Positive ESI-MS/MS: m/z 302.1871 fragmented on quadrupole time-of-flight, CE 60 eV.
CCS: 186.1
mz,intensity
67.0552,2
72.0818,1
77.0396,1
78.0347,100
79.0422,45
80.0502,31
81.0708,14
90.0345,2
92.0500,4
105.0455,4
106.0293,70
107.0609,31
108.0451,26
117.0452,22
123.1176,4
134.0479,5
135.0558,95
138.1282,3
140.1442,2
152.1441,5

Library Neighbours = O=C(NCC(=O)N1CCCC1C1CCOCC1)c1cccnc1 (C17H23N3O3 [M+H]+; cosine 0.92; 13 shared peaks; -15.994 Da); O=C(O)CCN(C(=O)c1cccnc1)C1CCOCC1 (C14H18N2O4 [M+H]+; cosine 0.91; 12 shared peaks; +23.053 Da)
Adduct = [M+H]+
Candidate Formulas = C17H23N3O2 (+2.6 ppm), C12H24ClN7 (+5.5 ppm), C14H27N3O2S (-8.5 ppm), C12H21F2N7 (-9.4 ppm); 15 CHNOPSFCl formulas within 10 ppm
Formula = C17H23N3O2
Smiles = CC1(C)CN(C(=O)CNC(=O)c2cccnc2)C2CCCC21
